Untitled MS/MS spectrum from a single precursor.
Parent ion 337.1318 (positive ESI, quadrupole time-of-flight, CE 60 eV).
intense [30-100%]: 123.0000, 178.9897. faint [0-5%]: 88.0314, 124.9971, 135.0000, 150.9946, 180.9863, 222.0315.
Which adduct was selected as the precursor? [M+H]+. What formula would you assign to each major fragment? 178.9897 C9H4ClO2+; 123.0000 C7H4Cl+. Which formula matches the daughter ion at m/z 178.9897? C9H4ClO2+. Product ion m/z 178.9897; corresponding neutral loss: C8H18N2O. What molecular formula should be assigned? C17H21ClN2O3. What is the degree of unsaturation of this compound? 8. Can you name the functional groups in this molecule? amide, alcohol, tertiary amine, benzene ring, piperazine, furan, aryl chloride. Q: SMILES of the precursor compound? N1(C(CC)CO)CCN(C(=O)c2oc3ccccc3c2Cl)CC1.
